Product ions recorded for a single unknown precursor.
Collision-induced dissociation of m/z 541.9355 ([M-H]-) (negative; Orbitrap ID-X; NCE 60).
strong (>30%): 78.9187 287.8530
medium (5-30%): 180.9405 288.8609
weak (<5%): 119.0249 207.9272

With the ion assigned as [M-H]-, the free molecule has mass 541.9355 + 1.0073 = 542.9428.
Elemental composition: C22H15Br2N3O4, -0.3 ppm, RDBE 16.
Explained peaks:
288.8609 C7H3Br2N2O-, loss of C15H11NO3
207.9272 C7HBrN2O-, loss of C15H13BrNO3
78.9187 Br-, loss of C22H14BrN3O4; bromide
Can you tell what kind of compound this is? Diphenylethers
What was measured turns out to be O=C(NCc1ccc(Oc2ccccc2)cc1)c1nc(-c2cc(Br)c(O)c(Br)c2)no1, i.e. C22H15Br2N3O4.
Positional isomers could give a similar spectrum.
